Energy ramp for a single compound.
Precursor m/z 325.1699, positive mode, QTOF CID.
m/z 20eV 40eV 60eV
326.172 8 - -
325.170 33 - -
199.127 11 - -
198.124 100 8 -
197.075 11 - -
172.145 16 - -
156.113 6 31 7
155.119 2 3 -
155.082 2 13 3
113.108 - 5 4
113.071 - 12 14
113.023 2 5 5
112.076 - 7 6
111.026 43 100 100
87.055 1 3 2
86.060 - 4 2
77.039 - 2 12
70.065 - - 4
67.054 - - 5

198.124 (C9H16N3O2+) rules the low-energy spectrum, and 111.026 (C6H7S+) rules the high-energy one.
Adduct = [M+H]+
Fragments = 198.124 C9H16N3O2+; 197.075 C9H13N2OS+; 172.145 C8H18N3O+; 156.113 C7H14N3O+; 155.082 C7H11N2O2+; 113.071 C5H9N2O+; 111.026 C6H7S+
Formula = C15H24N4O2S
Smiles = CC(=O)N1CCN(CCNC(=O)NCc2sccc2C)CC1
